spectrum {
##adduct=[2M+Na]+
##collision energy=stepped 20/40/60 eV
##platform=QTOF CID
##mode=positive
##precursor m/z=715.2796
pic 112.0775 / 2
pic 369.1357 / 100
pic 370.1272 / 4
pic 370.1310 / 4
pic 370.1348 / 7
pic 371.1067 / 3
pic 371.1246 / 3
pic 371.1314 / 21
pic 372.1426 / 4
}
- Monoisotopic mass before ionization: 346.1448
- Elemental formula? C19H23ClN2O2
- What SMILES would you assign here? O=C(Cc1ccc(Cl)cc1)N1CCN(C(=O)C2CC=CCC2)CC1
